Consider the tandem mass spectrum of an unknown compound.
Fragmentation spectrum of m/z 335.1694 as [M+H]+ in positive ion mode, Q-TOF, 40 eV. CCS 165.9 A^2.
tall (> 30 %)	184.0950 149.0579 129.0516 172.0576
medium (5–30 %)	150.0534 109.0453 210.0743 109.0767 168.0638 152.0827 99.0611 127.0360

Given [M+H]+, one obtains M = 335.1694 - 1.0073 = 334.1621 Da.
formula_candidates=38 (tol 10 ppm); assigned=C14H21F3N4O2; error=+1.4 ppm; rdbe=5
MS2 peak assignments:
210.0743 C8H11F3NO2+, loss of C6H11N3
184.0950 C7H13F3NO+, loss of C7H9N3O
168.0638 C6H9F3NO+, loss of C8H13N3O
150.0534 C6H7F3N+, loss of C8H15N3O2
149.0579 C7H8F3+, loss of C7H14N4O2
129.0516 C7H7F2+, loss of C7H15FN4O2
127.0360 C4H6F3O+, loss of C10H16N4O
These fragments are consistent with N-[2-(1-methyl-1H-pyrazol-4-yl)ethyl]-4-(2,2,2-trifluoro-1-hydroxyethyl)piperidine-1-carboxamide, C14H21F3N4O2 (Cn1cc(CCNC(=O)N2CCC(C(O)C(F)(F)F)CC2)cn1).
